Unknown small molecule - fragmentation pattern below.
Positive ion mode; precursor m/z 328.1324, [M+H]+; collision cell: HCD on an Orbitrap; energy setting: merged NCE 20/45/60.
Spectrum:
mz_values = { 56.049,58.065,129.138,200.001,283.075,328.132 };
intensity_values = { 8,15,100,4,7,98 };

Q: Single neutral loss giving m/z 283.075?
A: C2H7N
Q: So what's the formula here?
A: C14H21N3O4S
Q: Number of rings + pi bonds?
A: 6
Q: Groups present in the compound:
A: amide, methoxy, tertiary amine, sulfonamide, benzene ring, piperidine
Q: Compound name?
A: 5-(aminosulfonyl)-2-methoxy-N-(1-methyl-4-piperidinyl)benzamide
Q: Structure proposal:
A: COc1ccc(S(N)(=O)=O)cc1C(=O)NC1CCN(C)CC1
